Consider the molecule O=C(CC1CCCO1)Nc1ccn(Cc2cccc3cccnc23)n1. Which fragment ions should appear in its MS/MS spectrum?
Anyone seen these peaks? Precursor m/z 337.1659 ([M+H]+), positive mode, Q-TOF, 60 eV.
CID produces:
115.0544|183; 116.0497|80; 141.0575|167; 142.0654|999
